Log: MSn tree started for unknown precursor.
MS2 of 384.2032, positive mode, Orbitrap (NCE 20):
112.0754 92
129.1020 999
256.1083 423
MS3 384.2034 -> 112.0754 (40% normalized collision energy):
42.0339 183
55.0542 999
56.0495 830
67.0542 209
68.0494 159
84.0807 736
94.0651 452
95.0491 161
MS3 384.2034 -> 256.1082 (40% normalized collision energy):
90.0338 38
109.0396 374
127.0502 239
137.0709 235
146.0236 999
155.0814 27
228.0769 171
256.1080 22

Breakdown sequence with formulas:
C20H26N5O3+ -(C14H16N4O2)-> C6H10NO+
C20H26N5O3+ -(C6H12N2O)-> C14H14N3O2+
- Precursor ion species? [M+H]+
- Which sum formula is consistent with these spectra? C20H25N5O3
- Proposed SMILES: c1ccc(NC(=O)c2cc(C)nn2CC)c(C(=O)N2CCC(C(N)=O)CC2)c1
